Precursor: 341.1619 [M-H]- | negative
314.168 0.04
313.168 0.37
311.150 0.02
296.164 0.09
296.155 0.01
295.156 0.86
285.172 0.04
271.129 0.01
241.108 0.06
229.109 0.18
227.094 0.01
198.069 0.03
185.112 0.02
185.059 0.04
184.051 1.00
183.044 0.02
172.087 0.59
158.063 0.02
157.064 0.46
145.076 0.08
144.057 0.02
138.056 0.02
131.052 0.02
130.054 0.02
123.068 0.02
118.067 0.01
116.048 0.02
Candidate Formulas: C18H22N4O3 (0.0 ppm), C14H27FO8 (+0.5 ppm), C11H22N10OS (-2.0 ppm), C11H27FN6OS2 (+5.8 ppm), C10H27ClN8OS (-7.4 ppm); 47 CHNOPSFCl formulas within 10 ppm
Formula: C18H22N4O3
Smiles: Cn1ncc(NC(=O)CN2CCCCC(O)C2=O)c1-c1ccccc1
Instrument: Bruker timsTOF Pro 2
Collision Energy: 40 eV
Ccs: 184.1
